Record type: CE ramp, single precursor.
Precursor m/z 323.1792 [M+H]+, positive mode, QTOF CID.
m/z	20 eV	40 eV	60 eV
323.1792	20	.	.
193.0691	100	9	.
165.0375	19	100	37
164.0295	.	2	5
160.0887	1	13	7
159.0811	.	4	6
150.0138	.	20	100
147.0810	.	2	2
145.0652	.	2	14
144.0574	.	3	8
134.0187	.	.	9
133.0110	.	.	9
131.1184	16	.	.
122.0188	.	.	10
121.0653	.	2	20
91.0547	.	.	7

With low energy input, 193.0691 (C11H13OS+) is the prominent product ion; with high energy input, 150.0138 (C8H6OS+) is.
Elemental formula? C17H26N2O2S
Any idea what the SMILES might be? N(CC(C)(C)C(=O)NC)C1CCCSc2ccc(OC)cc21
